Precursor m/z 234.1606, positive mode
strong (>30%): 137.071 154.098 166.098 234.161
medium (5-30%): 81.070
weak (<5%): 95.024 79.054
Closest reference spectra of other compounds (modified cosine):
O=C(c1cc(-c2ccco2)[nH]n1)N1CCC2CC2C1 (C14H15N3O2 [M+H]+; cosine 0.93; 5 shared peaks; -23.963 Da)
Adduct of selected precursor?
[M+H-CH3OH]+
Which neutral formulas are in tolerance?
C14H23N3O2 (+1.9 ppm), C11H24FN3O3 (-2.4 ppm), C9H24ClN7 (+5.2 ppm); 7 CHNOPSFCl formulas within 10 ppm
From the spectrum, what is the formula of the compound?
C14H23N3O2
Assign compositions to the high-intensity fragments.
166.098 C8H12N3O+, 154.098 C7H12N3O+, 137.071 C7H9N2O+, 95.024 C4H3N2O+, 81.070 C6H9+
Groups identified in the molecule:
amide, methoxy, pyrazole
Assigned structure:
COC1(CCNC(=O)c2ccn(C(C)C)n2)CCC1
Instrument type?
Bruker timsTOF Pro 2
Collision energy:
20 eV
Collision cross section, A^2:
156.1
